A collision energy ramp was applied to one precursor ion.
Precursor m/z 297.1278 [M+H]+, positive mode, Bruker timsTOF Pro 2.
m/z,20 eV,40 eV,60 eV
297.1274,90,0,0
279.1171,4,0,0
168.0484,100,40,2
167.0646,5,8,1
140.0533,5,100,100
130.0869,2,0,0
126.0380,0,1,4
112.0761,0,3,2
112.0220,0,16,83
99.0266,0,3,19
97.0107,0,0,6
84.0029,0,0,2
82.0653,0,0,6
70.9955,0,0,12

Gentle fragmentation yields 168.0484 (C8H10NOS+) as the main ion, while stronger fragmentation makes 140.0533 (C7H10NS+) the main ion.
State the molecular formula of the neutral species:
C14H20N2O3S
Which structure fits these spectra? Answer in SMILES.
Cc1nc(CCCC(=O)NC2CCC(C(=O)O)C2)cs1
